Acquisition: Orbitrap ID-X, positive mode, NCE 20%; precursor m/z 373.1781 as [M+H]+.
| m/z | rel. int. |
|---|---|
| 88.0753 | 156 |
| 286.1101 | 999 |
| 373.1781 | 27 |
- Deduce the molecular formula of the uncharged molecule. C18H21FN6O2
- Annotated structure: n1cc2c(=O)[nH]c(NCC(c3ccc(F)cc3)N3CCOCC3)nc2n1C
